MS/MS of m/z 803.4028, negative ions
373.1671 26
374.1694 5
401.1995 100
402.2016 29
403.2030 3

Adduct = [2M-H]-
Neutral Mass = 402.2056
Formula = C24H26N4O2
Precursor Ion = C48H51N8O4-
Fragments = 401.1995 C24H25N4O2-; 373.1671 C22H21N4O2-
Smiles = Cc1ccccc1C1(C(=O)N2CCN(C(=O)c3ccc4[nH]cnc4c3)CC2)CCC1
Name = 5-{4-[1-(2-methylphenyl)cyclobutanecarbonyl]piperazine-1-carbonyl}-1H-1,3-benzodiazole
Instrument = Bruker timsTOF Pro 2
Collision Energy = 60 eV
Ccs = 267.1
